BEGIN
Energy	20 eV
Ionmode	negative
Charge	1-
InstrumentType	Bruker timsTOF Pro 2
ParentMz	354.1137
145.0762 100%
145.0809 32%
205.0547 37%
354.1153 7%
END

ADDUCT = [M-H]-
NEUTRAL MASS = 355.1215
CANDIDATE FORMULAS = C16H17N7OS (-1.6 ppm), C13H23F2N3O2S2 (+2.8 ppm), C14H26ClNO5S (-2.9 ppm), C18H23F2NS2 (-8.5 ppm); 81 CHNOPSFCl formulas within 10 ppm
FORMULA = C16H17N7OS
SMILES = Cc1ccc(-n2nnnc2SC(C)C(=O)Nc2ncccn2)c(C)c1
